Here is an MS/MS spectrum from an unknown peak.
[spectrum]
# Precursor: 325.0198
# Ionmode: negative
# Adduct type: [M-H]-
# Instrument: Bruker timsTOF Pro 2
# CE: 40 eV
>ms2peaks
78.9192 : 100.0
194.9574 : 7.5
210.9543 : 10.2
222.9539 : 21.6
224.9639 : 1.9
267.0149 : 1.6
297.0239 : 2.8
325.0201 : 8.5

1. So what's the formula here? C13H15BrN2O3
2. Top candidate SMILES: CCC(OC)C(=O)N1CC(=O)Nc2cc(Br)ccc21
